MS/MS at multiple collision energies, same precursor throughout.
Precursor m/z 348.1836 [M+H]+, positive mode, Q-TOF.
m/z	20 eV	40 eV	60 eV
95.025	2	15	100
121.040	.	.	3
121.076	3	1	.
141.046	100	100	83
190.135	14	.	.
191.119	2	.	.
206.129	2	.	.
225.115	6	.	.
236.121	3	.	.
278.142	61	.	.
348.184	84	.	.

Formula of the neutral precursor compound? C17H22FN5O2
Candidate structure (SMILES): CC(C)c1nnc(C23CCC2CCN3C(=O)c2cnn(CCF)c2)o1
